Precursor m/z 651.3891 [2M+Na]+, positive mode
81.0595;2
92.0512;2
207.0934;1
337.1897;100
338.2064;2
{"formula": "C19H26N2O2", "fragments": "337.1897 C19H26N2NaO2+", "groups": "amide; methoxy; benzene ring; indole", "smiles": "COC1(C(=O)NCCc2c[nH]c3c(C)cccc23)CCCCC1", "instrument": "Bruker timsTOF Pro 2", "collision_energy": "60 eV", "ccs": "242.1"}
